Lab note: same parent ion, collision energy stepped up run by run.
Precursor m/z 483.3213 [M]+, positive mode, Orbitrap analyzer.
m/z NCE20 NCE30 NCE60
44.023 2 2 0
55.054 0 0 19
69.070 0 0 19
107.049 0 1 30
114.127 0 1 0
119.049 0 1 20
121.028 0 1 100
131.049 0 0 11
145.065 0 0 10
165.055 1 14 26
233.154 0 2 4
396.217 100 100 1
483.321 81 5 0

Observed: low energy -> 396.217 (C24H30NO4+) base peak; high energy -> 121.028 (C7H5O2+) base peak.
{"fragments": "396.217 C24H30NO4+, 131.049 C9H7O+, 121.028 C7H5O2+, 119.049 C8H7O+, 107.049 C7H7O+, 69.070 C5H9+, 55.054 C4H7+", "formula": "C29H43N2O4+", "smiles": "CCCCCCCCOc1ccccc1C(=O)Nc1ccc(C(=O)OCC[N+](C)(CC)CC)cc1", "name": "Otilonium"}
